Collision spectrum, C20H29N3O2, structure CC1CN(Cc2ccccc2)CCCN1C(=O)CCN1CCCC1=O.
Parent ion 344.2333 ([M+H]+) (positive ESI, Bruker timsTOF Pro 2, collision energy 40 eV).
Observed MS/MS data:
	[70.0652, 5] <C4H8N+>
	[91.0547, 27] <C7H7+>
	[98.0606, 100] <C5H8NO+>
	[112.0762, 5] <C6H10NO+>
	[140.0712, 40] <C7H10NO2+>
	[153.1026, 4] <C8H13N2O+>
	[191.0376, 7]
	[202.1232, 5] <C13H16NO+>
	[205.1702, 7] <C13H21N2+>
	[259.1808, 4] <C16H23N2O+>
	[344.2327, 2] <C20H30N3O2+>
CCS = 177.3
